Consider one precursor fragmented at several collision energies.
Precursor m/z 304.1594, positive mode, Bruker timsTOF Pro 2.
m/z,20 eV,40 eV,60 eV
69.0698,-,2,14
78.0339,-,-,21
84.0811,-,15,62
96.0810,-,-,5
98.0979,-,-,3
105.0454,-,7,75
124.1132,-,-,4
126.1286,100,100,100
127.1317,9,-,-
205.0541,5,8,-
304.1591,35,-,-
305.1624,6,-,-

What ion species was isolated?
[M+H]+
Fragment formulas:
126.1286 C8H16N+; 84.0811 C5H10N+; 78.0339 C5H4N+; 69.0698 C5H9+
Which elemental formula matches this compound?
C15H21N5S
Tentative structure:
CC1CCN(CCSc2n[nH]c(-c3ccccn3)n2)CC1
